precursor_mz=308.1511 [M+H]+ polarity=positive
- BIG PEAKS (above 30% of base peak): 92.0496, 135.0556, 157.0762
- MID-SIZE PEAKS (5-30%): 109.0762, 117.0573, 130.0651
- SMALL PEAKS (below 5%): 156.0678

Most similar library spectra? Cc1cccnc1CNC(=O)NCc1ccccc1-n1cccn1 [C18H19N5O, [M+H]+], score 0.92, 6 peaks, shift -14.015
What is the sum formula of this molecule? C17H17N5O
Neutral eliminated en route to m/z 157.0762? C7H9N3O
Resolved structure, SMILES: c1(-n2cccn2)ccccc1CNC(=O)NCc1ccccn1
Instrument: Bruker timsTOF Pro 2
Collision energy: 40 eV
Collision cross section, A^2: 169.4
